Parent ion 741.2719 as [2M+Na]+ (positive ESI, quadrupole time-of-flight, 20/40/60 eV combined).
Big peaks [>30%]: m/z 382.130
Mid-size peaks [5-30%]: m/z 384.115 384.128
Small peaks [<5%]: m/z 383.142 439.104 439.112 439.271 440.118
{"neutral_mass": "359.1401", "formula": "C19H22ClN3O2"}
